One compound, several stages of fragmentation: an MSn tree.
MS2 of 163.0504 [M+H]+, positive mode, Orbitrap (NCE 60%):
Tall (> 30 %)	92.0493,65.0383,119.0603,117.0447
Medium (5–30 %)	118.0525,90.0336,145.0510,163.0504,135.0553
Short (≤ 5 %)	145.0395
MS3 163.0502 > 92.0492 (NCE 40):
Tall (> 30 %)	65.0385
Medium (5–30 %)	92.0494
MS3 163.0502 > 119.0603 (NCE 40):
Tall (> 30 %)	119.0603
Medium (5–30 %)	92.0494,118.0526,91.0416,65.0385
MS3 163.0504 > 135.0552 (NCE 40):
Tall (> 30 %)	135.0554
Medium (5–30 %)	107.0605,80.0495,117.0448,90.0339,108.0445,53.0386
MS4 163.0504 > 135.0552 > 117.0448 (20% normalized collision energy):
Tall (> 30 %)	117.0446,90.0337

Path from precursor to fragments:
C8H7N2O2+ -(CO2)-> C7H7N2+
C8H7N2O2+ -(CO)-> C7H7N2O+ -(H2O)-> C7H5N2+
Formula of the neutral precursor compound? C8H6N2O2. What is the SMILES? O=C(O)c1ccc2nc[nH]c2c1.
